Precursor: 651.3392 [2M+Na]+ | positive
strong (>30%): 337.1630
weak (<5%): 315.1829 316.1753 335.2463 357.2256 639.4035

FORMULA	C17H22N4O2
FRAGMENTS	337.1630 C17H22N4NaO2+
INSTRUMENT	Bruker timsTOF Pro 2
COLLISION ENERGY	20 eV
CCS	247.0
